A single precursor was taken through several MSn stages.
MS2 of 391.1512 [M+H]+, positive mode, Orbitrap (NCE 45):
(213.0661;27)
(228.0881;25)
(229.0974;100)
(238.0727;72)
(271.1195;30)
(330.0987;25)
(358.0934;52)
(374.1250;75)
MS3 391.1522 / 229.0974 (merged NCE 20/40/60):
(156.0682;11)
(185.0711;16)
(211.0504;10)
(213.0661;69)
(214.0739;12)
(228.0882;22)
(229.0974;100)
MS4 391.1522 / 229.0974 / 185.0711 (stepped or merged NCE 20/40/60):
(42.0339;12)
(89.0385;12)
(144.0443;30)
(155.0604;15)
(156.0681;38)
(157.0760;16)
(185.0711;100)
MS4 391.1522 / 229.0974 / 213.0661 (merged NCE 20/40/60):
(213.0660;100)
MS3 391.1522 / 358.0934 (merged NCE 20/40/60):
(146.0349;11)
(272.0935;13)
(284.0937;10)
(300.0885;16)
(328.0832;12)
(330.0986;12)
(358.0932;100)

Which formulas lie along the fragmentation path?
C20H19N6O3+, minus CH7N gives C19H12N5O3+
{"formula": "C20H18N6O3", "name": "BAY 61-3606", "smiles": "COc1ccc(-c2cc3nccn3c(Nc3ncccc3C(N)=O)n2)cc1OC"}
